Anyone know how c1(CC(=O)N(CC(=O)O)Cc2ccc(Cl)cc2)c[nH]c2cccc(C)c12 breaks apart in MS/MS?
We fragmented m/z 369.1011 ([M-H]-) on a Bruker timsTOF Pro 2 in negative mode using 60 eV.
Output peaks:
    198.0325=64
    172.0826=4
    172.0775=5
    170.0607=37
    158.0595=8
    152.0268=14
    144.0825=36
    144.0790=7
    142.0655=75
    130.0660=36
    125.0164=100
    111.0008=43
CCS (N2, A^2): 193.4
